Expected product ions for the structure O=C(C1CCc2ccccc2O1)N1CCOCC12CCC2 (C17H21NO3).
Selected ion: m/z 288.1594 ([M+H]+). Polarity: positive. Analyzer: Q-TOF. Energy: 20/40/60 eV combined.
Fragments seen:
<peaks>
Mz 77.0390 Int 11 C6H5+
Mz 79.0547 Int 10 C6H7+
Mz 98.0604 Int 35 C5H8NO+
Mz 103.0546 Int 9 C8H7+
Mz 105.0704 Int 53 C8H9+
Mz 107.0496 Int 4 C7H7O+
Mz 115.0544 Int 2 C9H7+
Mz 128.1073 Int 7 C7H14NO+
Mz 133.0652 Int 70 C9H9O+
Mz 199.1122 Int 4 C14H15O+
Mz 204.1023 Int 100 C12H14NO2+
Mz 222.1128 Int 6 C12H16NO3+
Mz 288.1597 Int 33 C17H22NO3+
</peaks>
CCS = 167.8
